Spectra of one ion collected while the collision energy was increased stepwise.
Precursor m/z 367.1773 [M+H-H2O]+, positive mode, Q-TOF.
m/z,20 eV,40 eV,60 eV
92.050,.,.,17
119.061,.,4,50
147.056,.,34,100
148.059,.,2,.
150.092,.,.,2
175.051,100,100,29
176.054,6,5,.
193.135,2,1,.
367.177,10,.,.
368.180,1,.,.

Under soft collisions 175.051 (C9H7N2O2+) leads; under hard collisions 147.056 (C8H7N2O+) leads.
Annotated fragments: 175.051 C9H7N2O2+, 147.056 C8H7N2O+, 119.061 C7H7N2+, 92.050 C6H6N+. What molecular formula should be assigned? C20H24N4O4. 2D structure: CCc1[nH]c(C(=O)Nc2cccc(N3CCCNC3=O)c2)c(C)c1C(=O)OC. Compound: methyl 2-ethyl-4-methyl-5-{[3-(2-oxo-1,3-diazinan-1-yl)phenyl]carbamoyl}-1H-pyrrole-3-carboxylate.
